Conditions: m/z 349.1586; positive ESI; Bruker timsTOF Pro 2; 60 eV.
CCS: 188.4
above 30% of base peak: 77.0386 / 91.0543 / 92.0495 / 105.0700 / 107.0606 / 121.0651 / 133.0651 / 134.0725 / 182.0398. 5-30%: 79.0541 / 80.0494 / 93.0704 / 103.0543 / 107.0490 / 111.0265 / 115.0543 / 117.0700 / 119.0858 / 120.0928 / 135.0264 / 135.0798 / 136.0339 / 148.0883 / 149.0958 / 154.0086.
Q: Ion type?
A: [M+H]+
Q: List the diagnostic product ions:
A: 77.0386 = phenyl
Q: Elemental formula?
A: C18H24N2O3S
Q: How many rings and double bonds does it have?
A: 8
Q: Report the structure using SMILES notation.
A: CCOc1ccc(S(=O)(=O)NCc2ccccn2)cc1C(C)(C)C
